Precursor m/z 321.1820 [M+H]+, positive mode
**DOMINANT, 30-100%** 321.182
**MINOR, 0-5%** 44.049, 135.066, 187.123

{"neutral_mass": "320.1749", "formula": "C18H20N6", "smiles": "Cn1ncc2c(N3CC4CN(c5ccccc5)CC4C3)ncnc21", "instrument": "Orbitrap ID-X", "collision_energy": "20% (normalized)"}
